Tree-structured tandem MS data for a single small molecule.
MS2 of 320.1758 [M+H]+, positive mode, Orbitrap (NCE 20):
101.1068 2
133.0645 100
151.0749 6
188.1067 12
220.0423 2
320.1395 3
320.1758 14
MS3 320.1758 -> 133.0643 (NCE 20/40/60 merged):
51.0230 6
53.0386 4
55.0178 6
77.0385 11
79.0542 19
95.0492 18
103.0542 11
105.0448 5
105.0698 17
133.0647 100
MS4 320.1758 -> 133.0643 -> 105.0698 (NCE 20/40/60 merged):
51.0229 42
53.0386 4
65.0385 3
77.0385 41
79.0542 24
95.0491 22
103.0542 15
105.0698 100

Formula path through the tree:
C20H22N3O+ -(C11H13N3)-> C9H9O+ -(CO)-> C8H9+
So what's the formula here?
C20H21N3O
Annotation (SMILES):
Cc1nc2ccccc2n1C1CN(Cc2ccc3c(c2)CCO3)C1
